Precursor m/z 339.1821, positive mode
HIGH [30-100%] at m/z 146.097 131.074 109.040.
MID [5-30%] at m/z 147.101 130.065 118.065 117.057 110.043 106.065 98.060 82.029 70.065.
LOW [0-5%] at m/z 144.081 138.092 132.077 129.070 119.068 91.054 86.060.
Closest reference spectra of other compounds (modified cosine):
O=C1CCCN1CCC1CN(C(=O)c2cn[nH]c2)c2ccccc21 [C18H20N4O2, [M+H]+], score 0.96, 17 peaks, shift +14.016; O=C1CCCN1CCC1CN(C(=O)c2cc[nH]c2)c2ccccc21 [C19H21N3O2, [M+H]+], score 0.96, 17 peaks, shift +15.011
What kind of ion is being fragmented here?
[M+H]+
Mass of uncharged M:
338.1743
Which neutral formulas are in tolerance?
C19H22N4O2 (+1.6 ppm), C11H23F5N4O2 (+2.1 ppm), C14H28FN2O4P (-6.6 ppm), C16H32ClO3P (-8.7 ppm), C17H32Cl2O2 (-9.2 ppm); 38 CHNOPSFCl formulas within 10 ppm
Formula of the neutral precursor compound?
C19H22N4O2
Top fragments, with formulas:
146.097 C10H12N+, 131.074 C9H9N+, 109.040 C5H5N2O+
Proposed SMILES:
Cc1[nH]ncc1C(=O)N1CC(CCN2CCCC2=O)c2ccccc21
Instrument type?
Bruker timsTOF Pro 2
Collision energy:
60 eV
Collision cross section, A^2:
174.2
